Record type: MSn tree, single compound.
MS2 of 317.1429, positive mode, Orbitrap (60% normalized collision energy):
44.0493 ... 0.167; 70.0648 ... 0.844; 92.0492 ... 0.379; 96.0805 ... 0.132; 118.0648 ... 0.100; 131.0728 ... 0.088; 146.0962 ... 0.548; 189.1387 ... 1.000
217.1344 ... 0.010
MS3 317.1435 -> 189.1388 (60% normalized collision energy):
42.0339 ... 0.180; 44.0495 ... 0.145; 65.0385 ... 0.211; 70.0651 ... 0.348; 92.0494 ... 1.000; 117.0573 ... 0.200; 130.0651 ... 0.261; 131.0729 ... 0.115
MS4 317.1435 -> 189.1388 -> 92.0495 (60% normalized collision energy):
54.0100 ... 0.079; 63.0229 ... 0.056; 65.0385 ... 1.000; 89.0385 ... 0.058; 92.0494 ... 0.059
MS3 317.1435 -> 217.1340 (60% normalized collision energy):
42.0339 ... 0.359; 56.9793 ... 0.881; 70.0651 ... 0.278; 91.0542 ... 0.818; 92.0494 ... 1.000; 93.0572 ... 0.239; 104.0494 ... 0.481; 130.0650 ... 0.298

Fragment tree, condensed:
C16H21N4OS+ -(C4H4N2OS)-> C12H17N2+ -(C6H11N)-> C6H6N+
C16H21N4OS+ -(C3H4N2S)-> C13H17N2O+
Anyone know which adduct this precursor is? [M+H]+. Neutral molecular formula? C16H20N4OS. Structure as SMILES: O=C(CN1CCC(Cc2cccnc2)CC1)Nc1nccs1.
